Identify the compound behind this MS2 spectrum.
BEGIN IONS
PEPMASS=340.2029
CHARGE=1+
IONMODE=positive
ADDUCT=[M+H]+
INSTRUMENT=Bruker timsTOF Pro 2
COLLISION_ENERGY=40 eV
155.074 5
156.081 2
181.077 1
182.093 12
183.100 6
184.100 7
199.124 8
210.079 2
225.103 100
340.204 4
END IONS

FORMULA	C20H25N3O2
SMILES	c1cnccc1-c1ccc(C(C)NC(=O)NC2CCCCC2O)cc1
